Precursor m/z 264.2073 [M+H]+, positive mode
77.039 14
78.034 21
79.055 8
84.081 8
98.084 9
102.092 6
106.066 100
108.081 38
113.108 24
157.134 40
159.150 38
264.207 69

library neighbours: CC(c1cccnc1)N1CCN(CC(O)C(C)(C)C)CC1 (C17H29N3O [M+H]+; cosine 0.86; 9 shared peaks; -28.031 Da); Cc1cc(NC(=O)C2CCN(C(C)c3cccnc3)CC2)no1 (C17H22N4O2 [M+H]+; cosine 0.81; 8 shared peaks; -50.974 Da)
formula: C15H25N3O
smiles: CC(O)CN1CCN(C(C)c2cccnc2)CC1C
instrument: Bruker timsTOF Pro 2
collision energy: 20/40/60 eV combined
ccs: 166.5
